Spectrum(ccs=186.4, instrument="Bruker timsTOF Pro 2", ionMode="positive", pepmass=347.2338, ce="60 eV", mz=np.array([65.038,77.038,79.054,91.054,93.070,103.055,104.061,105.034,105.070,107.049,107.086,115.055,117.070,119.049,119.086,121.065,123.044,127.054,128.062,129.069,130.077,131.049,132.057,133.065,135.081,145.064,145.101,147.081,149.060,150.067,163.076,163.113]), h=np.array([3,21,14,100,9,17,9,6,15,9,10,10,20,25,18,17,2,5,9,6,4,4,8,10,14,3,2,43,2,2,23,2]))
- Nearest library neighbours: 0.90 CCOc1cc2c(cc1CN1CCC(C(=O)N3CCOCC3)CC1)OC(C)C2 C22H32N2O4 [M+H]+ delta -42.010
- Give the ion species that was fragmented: [M+H]+
- Calc. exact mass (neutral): 346.2256
- Formula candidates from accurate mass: C13H30N8OS (+0.6 ppm), C20H30N2O3 (+2.5 ppm), C15H31ClN6O (+5.0 ppm); 20 CHNOPSFCl formulas within 10 ppm
- Suggest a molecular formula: C20H30N2O3
- Note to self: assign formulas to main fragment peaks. 163.076 C10H11O2+; 147.081 C10H11O+; 119.086 C9H11+; 119.049 C8H7O+; 117.070 C9H9+; 103.055 C8H7+; 91.054 C7H7+; 77.038 C6H5+
- Notable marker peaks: 91.054 = benzyl/tropylium, 77.038 = phenyl
- Substructures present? amide, tertiary amine, benzene ring, piperidine
- Candidate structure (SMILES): CCOc1cc2c(cc1CN1CCC(C(=O)N(C)C)CC1)OC(C)C2
- Annotated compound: 1-[(5-ethoxy-2-methyl-2,3-dihydro-1-benzofuran-6-yl)methyl]-N,N-dimethylpiperidine-4-carboxamide
